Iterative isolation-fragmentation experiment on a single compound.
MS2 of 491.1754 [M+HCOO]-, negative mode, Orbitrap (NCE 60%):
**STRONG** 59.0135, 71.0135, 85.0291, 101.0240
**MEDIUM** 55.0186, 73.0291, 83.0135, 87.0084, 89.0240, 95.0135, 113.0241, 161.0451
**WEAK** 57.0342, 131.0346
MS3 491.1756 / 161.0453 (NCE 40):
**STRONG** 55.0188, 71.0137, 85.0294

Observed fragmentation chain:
C21H31O13-, minus C15H22O8 gives C6H9O5-
1. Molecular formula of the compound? C20H30O11
2. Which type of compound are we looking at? Organooxygen compounds / Carbohydrates and carbohydrate conjugates
3. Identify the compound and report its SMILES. OCC1OC(OC2C(OCCc3ccccc3)OC(CO)C(O)C2O)C(O)C(O)C1O
4. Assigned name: Phenethyl sophoroside
